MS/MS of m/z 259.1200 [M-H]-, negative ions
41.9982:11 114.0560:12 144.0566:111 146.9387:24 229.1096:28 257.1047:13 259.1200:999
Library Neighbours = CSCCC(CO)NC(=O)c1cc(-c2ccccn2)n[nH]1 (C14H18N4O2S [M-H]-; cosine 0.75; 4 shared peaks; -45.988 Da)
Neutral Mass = 260.1273
Candidate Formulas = C13H16N4O2 (-0.2 ppm), C10H20ClF3N2 (+2.2 ppm), C8H17ClN8 (+3.1 ppm), C8H19F3N4S (-3.8 ppm), C12H20O6 (+5.0 ppm); 8 CHNOPSFCl formulas within 5 ppm
Formula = C13H16N4O2
Fragments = 144.0566 C8H6N3-
Smiles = CCC(CO)NC(=O)c1ccc2c(N)ncnc2c1
Instrument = Orbitrap ID-X
Collision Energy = 20% (normalized)
